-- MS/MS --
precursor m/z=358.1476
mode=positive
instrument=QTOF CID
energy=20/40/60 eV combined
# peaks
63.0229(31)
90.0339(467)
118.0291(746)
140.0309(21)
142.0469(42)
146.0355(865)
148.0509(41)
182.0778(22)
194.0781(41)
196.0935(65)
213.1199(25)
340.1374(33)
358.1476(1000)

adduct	[M+H]+
neutral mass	357.1401
precursor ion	C18H18F2N5O+
fragments	196.0935 C11H12F2N+; 194.0781 C11H10F2N+; 146.0355 C7H4N3O+; 142.0469 C7H6F2N+; 90.0339 C6H4N+
formula	C18H17F2N5O
rdbe	12
groups	amide, aniline nitrogen, benzene ring, pyrrolidine, aryl fluoride
smiles	Fc1cc(N2CCC(CNC(=O)c3ccc4[nH]nnc4c3)C2)ccc1F
